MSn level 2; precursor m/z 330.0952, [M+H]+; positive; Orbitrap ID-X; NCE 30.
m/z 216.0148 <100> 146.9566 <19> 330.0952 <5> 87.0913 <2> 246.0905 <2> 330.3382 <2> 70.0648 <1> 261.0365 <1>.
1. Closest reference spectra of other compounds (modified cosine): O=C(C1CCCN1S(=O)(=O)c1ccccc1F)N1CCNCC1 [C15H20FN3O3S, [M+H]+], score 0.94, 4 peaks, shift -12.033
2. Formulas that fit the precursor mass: C10H20FN3O4S2 (0.0 ppm), C18H16FNO2S (-2.0 ppm), C13H19N3O3S2 (+3.5 ppm), C10H15ClF3N5O2 (+3.9 ppm); 34 CHNOPSFCl formulas within 5 ppm
3. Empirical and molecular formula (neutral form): C13H19N3O3S2
4. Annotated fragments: 216.0148 C8H10NO2S2+, 146.9566 C4H3O2S2+
5. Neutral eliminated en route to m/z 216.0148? C5H10N2O
6. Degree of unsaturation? 6
7. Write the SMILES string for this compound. O=C(C1CCCN1S(=O)(=O)c1cccs1)N1CCNCC1
